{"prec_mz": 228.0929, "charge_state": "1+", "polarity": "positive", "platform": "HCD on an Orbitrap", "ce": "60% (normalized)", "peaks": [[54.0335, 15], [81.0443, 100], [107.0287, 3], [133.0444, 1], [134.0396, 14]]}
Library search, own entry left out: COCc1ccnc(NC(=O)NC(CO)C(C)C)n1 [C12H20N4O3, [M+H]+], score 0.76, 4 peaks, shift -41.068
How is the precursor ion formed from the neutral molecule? [M+H]+
Neutral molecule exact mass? 227.0859
Molecular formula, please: C13H10FN3
Annotate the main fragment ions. 134.0396 C8H5FN+, 107.0287 C7H4F+, 81.0443 C4H5N2+
What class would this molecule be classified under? Benzenoids > Benzene and substituted derivatives > Benzonitriles
Annotated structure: N#Cc1ccc(C2CCc3cncn32)c(F)c1
Record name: osilodrostat
